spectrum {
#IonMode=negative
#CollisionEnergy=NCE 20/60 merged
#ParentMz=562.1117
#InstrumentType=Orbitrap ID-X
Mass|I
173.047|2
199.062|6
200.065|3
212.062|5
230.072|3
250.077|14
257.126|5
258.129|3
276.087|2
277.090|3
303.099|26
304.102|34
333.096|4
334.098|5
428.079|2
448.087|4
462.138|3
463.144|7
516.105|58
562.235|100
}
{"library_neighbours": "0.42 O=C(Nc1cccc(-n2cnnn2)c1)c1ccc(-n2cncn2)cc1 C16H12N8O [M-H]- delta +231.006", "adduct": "[M+HCOO]-", "neutral_mass": "517.1137", "formula": "C25H14F7N5", "fragments": "516.105 C25H13F7N5-", "neutral_losses": "CH2O2 (formic acid from the adduct) to 516.105", "smiles": "Fc1ccccc1-c1nc2ccn(Cc3ccc(-c4ccc(C(F)(F)F)cc4C(F)(F)F)nn3)cc-2n1", "name": "Tegobuvir"}
